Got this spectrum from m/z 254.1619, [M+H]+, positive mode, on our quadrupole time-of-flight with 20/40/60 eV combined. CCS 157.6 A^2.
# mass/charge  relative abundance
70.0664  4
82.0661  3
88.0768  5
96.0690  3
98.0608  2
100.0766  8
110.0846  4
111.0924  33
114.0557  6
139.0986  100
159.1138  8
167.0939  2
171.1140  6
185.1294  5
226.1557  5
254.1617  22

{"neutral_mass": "253.1539", "precursor_ion": "C11H20N5O2+", "fragments": "159.1138 C7H15N2O2+; 139.0986 C6H11N4+; 111.0924 C6H11N2+", "diagnostic_ions": "100.0766 = methylene-morpholinium", "formula": "C11H19N5O2", "rdbe": "5", "groups": "amide; tertiary amine; morpholine", "smiles": "CN(CC(=O)N1CCOCC1)Cc1cn(C)nn1"}
